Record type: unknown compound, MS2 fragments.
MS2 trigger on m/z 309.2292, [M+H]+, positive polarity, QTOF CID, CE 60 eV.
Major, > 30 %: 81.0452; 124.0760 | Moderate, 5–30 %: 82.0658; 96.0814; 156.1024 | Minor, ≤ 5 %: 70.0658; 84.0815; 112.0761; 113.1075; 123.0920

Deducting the [M+H]+ adduct from the precursor gives 309.2292 - 1.0073 = 308.2219 Da.
Considering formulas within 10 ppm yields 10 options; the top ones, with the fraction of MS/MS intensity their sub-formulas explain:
C9H28N10S 0.0 ppm, 20%
C16H28N4O2 +2.3 ppm, 100%
C9H25FN10O +7.3 ppm, 20%
C11H26F2N8 -9.5 ppm, 38%
Peak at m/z 156.1024: consistent with C8H14NO2+ from C16H28N4O2, impossible for C11H26F2N8.
The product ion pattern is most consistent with C16H28N4O2 (mass error +2.3 ppm, RDBE 5).
Fragment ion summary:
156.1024 C8H14NO2+, loss of C8H15N3
124.0760 C7H10NO+, loss of C9H19N3O
123.0920 C7H11N2+, loss of C9H18N2O2
113.1075 C6H13N2+, loss of C10H16N2O2
112.0761 C6H10NO+, loss of C10H19N3O
96.0814 C6H10N+, loss of C10H19N3O2
82.0658 C5H8N+, loss of C11H21N3O2
81.0452 C4H5N2+, loss of C12H24N2O2
70.0658 C4H8N+, loss of C12H21N3O2
For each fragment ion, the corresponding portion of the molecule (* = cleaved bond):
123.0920 *Cc1nccn1C(C)C
113.1075 *CN1CCCN(*)CC1
81.0452 *Cc1nccn1*
Answer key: 3-methoxy-1-(4-{[1-(propan-2-yl)-1H-imidazol-2-yl]methyl}-1,4-diazepan-1-yl)propan-1-one (C16H28N4O2); SMILES COCCC(=O)N1CCCN(Cc2nccn2C(C)C)CC1
